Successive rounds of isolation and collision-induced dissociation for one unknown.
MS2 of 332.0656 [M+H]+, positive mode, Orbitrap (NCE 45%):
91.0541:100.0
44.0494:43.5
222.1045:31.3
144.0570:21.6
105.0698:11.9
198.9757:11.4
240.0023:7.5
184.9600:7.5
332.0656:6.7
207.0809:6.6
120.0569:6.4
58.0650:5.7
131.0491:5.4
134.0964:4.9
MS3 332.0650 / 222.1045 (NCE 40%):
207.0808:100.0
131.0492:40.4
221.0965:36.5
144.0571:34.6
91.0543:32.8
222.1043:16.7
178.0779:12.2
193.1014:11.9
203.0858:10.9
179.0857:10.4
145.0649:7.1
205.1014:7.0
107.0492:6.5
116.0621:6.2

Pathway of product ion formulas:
C17H19BrNO+, minus CH5BrN gives C16H14O+
Chemical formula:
C17H18BrNO
Structure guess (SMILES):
CN1CCc2cc(Br)c(O)cc2C(c2ccccc2)C1
